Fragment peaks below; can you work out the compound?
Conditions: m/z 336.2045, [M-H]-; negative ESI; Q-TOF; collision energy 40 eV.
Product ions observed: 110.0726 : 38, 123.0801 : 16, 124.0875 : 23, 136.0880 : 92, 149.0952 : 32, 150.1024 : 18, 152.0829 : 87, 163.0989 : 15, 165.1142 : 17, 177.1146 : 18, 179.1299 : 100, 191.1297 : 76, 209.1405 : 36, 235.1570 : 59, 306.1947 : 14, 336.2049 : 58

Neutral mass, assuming [M-H]-: 336.2045 + 1.0073 = 337.2118 Da.
Mass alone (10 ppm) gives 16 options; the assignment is C16H27N5O3, error +1.1 ppm, RDBE 6.
What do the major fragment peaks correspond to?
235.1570 C12H19N4O-, loss of C4H7NO2
209.1405 C10H17N4O-, loss of C6H9NO2
191.1297 C10H15N4-, loss of C6H11NO3
179.1299 C9H15N4-, loss of C7H11NO3
152.0829 C7H10N3O-, loss of C9H16N2O2
150.1024 C8H12N3-, loss of C8H14N2O3
136.0880 C7H10N3-, loss of C9H16N2O3
124.0875 C6H10N3-, loss of C10H16N2O3
110.0726 C5H8N3-, loss of C11H18N2O3
So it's CC(C)c1n[nH]c(C2CN(CC(=O)NC3CCOCC3)CCO2)n1, which fits C16H27N5O3.
